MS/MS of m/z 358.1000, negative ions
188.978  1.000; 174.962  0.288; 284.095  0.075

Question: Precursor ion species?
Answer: [M-H]-
Question: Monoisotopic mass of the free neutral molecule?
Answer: 359.1070
Question: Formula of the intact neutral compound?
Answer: C15H22ClN3O3S
Question: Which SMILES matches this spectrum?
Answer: CCN1CCN(C(=O)NCCS(=O)(=O)c2ccc(Cl)cc2)CC1
Question: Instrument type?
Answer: Orbitrap ID-X
Question: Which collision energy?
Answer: 20% (normalized)
